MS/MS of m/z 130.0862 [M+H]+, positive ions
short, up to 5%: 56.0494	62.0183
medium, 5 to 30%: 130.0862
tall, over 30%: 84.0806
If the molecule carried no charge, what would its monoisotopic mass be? 129.0790. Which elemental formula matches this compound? C6H11NO2. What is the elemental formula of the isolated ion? C6H12NO2+. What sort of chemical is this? Carboxylic acids and derivatives / Amino acids, peptides, and analogues. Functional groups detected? carboxylic acid, secondary amine, piperidine. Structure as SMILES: O=C(O)C1CCCCN1. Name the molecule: L-pipecolate. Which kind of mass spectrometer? Orbitrap ID-X. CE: NCE 30.
